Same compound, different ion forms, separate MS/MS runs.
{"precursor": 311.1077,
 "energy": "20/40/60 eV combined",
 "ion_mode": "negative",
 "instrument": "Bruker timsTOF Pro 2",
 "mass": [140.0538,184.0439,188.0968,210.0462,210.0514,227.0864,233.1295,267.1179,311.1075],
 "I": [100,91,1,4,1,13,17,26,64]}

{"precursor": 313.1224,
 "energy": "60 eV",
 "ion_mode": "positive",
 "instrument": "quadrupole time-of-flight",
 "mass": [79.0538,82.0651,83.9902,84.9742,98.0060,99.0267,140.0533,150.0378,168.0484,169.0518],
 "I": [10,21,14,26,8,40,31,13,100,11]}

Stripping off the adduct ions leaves 312.1150 from 311.1077 as [M-H]-; 312.1151 from 313.1224 as [M+H]+.
Suggest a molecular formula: C14H20N2O4S
Annotate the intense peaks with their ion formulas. from the [M-H]- precursor, 267.1179 C13H19N2O2S-; 227.0864 C10H15N2O2S-; 210.0462 C9H10N2O2S-; 140.0538 C7H10NS-
Give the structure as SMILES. CC(C)Cc1nc(C(=O)N2CCOC(CC(=O)O)C2)cs1
